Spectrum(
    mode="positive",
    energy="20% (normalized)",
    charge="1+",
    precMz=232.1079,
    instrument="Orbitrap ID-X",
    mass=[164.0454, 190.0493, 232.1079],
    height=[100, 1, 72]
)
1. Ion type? [M+H]+
2. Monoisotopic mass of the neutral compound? 231.1008
3. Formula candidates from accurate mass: C12H13N3O2 (-0.7 ppm), C9H17ClF3N (+2.0 ppm), C7H14ClN7 (+3.0 ppm), C7H16F3N3S (-4.7 ppm), C7H13F4N3O (+5.0 ppm)
4. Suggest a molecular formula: C12H13N3O2
5. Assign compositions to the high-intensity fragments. 164.0454 C7H6N3O2+
6. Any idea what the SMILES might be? C1(n2ncc3cc(C(=O)O)cnc32)CCCC1
